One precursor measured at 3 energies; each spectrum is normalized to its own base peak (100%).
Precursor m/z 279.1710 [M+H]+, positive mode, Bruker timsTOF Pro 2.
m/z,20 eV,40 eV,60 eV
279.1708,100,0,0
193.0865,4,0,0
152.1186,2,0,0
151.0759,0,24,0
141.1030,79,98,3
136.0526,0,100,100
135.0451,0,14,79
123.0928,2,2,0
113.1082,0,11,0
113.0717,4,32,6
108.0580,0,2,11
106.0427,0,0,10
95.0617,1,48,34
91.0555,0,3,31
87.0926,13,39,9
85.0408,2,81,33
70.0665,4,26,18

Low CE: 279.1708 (C15H23N2O3+) most intense. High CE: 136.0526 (C8H8O2+) most intense.
Assigned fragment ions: 151.0759 C9H11O2+, 141.1030 C7H13N2O+, 136.0526 C8H8O2+, 135.0451 C8H7O2+, 113.1082 C6H13N2+, 113.0717 C5H9N2O+, 108.0580 C7H8O+, 95.0617 C5H7N2+
Provide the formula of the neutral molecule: C15H22N2O3
Give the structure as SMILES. COc1cc(C)ccc1OCCC(=O)N1CCC(N)C1
